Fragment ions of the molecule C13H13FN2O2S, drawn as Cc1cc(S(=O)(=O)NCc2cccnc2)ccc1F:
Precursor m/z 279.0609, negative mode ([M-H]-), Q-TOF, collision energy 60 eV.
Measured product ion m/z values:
strong (>30%): 63.962 [O2S-] 78.034 [C5H4N-] 109.045
medium (5-30%): 64.970 [HO2S-] 89.036 125.042 173.009 [C7H6FO2S-]
Ion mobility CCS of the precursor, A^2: 164.0
